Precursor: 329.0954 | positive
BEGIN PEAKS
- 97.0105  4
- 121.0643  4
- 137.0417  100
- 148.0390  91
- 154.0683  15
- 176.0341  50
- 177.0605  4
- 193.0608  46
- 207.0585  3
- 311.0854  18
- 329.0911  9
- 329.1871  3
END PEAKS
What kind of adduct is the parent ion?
[M+H]+
Formula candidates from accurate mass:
C17H16N2O3S (-0.1 ppm), C25H12O (-2.1 ppm), C12H23Cl2N2O2P (+2.1 ppm), C11H22Cl2N4OS (-3.1 ppm), C11H19Cl2FN4O2 (+3.7 ppm); 37 CHNOPSFCl formulas within 5 ppm
Formula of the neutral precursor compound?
C17H16N2O3S
What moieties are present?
amide, benzene ring, thiophene
Write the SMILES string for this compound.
O=C(Cn1c(=O)oc2ccccc21)NCC1(c2ccsc2)CC1
Which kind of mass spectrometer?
Orbitrap ID-X
Energy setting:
NCE 20
